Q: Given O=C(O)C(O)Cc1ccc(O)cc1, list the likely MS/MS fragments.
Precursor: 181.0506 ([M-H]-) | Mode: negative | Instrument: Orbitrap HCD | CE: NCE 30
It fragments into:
strong (>30%): 119.0506 [C8H7O-] 135.0455 [C8H7O2-] 163.0404 [C9H7O3-] 181.0510 [C9H9O4-]
medium (5-30%): 44.9981 [CHO2-] 72.9932 [C2HO3-]
weak (<5%): 107.0505 [C7H7O-] 134.0377
